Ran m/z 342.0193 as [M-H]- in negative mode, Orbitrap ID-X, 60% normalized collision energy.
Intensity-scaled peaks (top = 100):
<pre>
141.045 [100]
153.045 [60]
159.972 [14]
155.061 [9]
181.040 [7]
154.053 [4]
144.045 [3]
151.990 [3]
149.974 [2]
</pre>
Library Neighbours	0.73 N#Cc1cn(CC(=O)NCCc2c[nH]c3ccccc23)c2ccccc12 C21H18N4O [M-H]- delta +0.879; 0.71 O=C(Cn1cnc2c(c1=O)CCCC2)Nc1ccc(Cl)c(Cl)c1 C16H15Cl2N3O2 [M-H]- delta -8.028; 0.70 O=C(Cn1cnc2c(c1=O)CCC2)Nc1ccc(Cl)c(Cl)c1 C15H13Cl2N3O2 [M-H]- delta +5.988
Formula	C17H11Cl2N3O
Smiles	N#Cc1cn(CC(=O)Nc2cccc(Cl)c2Cl)c2ccccc12
